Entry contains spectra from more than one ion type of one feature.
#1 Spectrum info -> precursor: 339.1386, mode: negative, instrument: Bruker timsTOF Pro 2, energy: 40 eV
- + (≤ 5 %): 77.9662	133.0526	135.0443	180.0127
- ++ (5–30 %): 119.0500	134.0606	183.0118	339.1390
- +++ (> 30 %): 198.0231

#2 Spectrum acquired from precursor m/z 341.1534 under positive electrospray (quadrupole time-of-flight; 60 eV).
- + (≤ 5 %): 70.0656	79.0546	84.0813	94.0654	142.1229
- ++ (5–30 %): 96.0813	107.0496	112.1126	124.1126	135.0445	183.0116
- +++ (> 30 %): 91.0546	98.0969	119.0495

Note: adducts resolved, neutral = 340.1459 from 339.1386 as [M-H]-; 340.1461 from 341.1534 as [M+H]+.
{"formula": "C16H24N2O4S", "fragments": "from the [M+H]+ precursor, 124.1126 C8H14N+; 119.0495 C8H7O+; 112.1126 C7H14N+; 98.0969 C6H12N+; 91.0546 C7H7+", "smiles": "O1CCc2cccc(S(=O)(=O)NCC(O)CN3CCCCC3)c21"}
